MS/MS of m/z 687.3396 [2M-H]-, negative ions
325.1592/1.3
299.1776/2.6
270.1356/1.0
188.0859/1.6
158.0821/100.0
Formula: C19H24N2O4
Precursor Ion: C38H47N4O8-
Fragments: 158.0821 C7H12NO3-
Rdbe: 9
Smiles: CCn1cc(CC(=O)N(CC(=O)O)C2CCOCC2)c2ccccc21
Instrument: Bruker timsTOF Pro 2
Collision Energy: 60 eV
Ccs: 254.7
